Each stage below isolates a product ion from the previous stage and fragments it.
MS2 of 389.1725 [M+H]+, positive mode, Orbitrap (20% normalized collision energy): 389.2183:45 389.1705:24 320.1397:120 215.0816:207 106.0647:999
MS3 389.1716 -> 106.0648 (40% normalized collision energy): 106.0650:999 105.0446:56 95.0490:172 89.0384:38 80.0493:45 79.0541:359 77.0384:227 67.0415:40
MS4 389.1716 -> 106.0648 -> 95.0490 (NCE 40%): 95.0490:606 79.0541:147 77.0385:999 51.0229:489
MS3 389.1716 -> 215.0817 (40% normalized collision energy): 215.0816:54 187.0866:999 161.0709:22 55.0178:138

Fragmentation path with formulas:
C21H21N6O2+ -(C14H13N5O2)-> C7H8N+
C21H21N6O2+ -(C9H10N4)-> C12H11N2O2+
Question: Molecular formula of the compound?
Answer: C21H20N6O2
Question: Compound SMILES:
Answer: O=C(CCCc1nc(=O)c2ccccc2[nH]1)Nc1ccc(Cn2cncn2)cc1
